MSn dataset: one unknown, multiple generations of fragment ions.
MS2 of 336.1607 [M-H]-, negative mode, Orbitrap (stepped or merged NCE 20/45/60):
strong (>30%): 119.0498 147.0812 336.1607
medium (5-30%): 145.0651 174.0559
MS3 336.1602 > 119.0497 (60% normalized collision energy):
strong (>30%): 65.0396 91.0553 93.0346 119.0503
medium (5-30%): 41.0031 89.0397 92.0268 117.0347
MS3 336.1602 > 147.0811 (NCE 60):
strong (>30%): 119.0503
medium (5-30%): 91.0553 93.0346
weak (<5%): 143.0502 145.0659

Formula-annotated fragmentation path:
C21H22NO3- -(C13H15NO2)-> C8H7O-
C21H22NO3- -(C11H11NO2)-> C10H11O-
{"formula": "C21H23NO3", "smiles": "COc1cccc(C2(NC(=O)C3CCCc4c(O)cccc43)CC2)c1"}
